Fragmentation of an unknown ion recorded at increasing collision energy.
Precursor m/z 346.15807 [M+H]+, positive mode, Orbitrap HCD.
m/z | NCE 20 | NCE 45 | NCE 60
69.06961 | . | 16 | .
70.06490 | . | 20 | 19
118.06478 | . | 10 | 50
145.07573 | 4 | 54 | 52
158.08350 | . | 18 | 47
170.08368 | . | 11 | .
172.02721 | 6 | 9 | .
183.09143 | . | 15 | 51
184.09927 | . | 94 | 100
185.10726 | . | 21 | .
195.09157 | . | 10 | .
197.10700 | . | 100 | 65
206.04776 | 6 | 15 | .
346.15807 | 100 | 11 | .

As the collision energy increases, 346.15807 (C18H24N3O2S+) gives way to 184.09927 (C12H12N2+) as the dominant ion.
Main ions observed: 197.10700 C13H13N2+, 185.10726 C12H13N2+, 184.09927 C12H12N2+, 183.09143 C12H11N2+, 170.08368 C11H10N2+, 158.08350 C10H10N2+, 145.07573 C9H9N2+, 70.06490 C4H8N+
Which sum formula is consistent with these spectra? C18H23N3O2S
Please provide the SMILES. C1CC1CCS(=O)(=O)N1CCCC1c1ncc(-c2ccccc2)[nH]1
